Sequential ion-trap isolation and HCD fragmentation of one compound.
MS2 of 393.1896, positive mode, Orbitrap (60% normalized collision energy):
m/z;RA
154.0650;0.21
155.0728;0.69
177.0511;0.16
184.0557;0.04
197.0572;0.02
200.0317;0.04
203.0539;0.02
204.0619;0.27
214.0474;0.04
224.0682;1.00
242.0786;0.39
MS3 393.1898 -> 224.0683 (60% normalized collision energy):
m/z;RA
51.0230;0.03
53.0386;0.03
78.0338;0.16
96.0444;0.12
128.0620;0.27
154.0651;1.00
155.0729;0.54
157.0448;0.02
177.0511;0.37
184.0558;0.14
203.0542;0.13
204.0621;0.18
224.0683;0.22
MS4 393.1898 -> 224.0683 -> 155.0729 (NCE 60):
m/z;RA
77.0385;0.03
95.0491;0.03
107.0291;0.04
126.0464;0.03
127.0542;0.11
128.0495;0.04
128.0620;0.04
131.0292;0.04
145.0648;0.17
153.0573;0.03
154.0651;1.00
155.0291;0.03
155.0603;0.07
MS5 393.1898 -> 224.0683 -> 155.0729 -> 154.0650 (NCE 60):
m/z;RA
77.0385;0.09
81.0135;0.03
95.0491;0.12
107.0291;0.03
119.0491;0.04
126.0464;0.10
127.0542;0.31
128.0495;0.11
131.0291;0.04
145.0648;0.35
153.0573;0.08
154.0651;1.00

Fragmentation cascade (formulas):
C20H24F3N4O+ -(C8H15N3O)-> C12H9F3N+ -(CF3)-> C11H9N+ -(H)-> C11H8N+
1. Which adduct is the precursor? [M+H]+
2. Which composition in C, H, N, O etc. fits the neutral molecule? C20H23F3N4O
3. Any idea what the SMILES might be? O=C(c1ccc(C(F)(F)F)cc1N1CCCC1)N1CCC(c2cn[nH]c2)CC1
